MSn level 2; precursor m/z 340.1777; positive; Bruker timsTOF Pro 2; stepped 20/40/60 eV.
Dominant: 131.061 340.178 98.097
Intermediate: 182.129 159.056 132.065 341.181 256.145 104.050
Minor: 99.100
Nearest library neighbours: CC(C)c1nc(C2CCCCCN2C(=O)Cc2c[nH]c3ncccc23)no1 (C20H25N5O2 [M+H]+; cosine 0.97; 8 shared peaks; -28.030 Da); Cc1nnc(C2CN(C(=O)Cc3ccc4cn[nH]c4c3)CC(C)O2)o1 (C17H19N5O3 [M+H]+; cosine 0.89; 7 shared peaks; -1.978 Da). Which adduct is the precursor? [M+H]+. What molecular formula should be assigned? C18H21N5O2. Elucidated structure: Cc1nc(C2CCCCCN2C(=O)Cc2c[nH]c3ncccc23)no1. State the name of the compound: 1-[2-(5-methyl-1,2,4-oxadiazol-3-yl)azepan-1-yl]-2-{1H-pyrrolo[2,3-b]pyridin-3-yl}ethan-1-one.
